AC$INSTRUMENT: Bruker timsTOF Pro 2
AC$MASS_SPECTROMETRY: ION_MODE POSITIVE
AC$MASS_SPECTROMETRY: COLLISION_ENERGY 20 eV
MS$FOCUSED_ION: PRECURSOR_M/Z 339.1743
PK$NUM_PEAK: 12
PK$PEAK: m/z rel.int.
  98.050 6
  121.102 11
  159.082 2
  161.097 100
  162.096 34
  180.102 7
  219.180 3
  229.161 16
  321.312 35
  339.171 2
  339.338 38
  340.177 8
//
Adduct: [M+H]+
Neutral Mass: 338.1664
Candidate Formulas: C17H24ClFN4 (-1.0 ppm), C17H26N2O3S (+1.8 ppm), C14H30N2O3S2 (-8.2 ppm), C14H28Cl2N4O (+8.9 ppm); 43 CHNOPSFCl formulas within 10 ppm
Formula: C17H26N2O3S
Precursor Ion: C17H27N2O3S+
Fragments: 161.097 C11H13O+, 121.102 C9H13+
Smiles: COc1ccccc1C1(CNS(=O)(=O)N(C)C(C)C2CC2)CC1
Name: [(1-cyclopropylethyl)(methyl)sulfamoyl]({[1-(2-methoxyphenyl)cyclopropyl]methyl})amine
